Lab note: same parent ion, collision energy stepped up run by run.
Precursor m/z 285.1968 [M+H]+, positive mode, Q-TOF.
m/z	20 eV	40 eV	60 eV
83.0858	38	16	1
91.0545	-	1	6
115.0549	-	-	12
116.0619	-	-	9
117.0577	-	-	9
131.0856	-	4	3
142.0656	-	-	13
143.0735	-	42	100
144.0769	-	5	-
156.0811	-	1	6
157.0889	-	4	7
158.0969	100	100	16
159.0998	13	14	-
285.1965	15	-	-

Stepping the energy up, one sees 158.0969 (C11H12N+) lose its lead to 143.0735 (C10H9N+).
1. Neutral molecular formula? C18H24N2O
2. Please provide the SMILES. CCC1(C(=O)NCCc2c[nH]c3cccc(C)c23)CCC1
3. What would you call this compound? 1-ethyl-N-[2-(4-methyl-1H-indol-3-yl)ethyl]cyclobutane-1-carboxamide
